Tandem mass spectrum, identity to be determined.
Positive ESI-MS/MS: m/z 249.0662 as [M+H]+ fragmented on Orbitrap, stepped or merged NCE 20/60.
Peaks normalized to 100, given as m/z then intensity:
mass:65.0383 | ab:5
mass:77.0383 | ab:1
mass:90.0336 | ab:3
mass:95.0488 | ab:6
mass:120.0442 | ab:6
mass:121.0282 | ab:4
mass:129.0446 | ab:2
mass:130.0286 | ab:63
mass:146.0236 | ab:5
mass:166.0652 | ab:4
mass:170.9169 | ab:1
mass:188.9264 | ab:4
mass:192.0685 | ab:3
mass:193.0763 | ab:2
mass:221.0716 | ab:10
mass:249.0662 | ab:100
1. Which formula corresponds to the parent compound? C15H8N2O2
2. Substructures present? ketone; benzene ring; pyrimidine
3. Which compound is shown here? Tryptanthrin
4. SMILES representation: O=C1c2ccccc2-n2c1nc1ccccc1c2=O
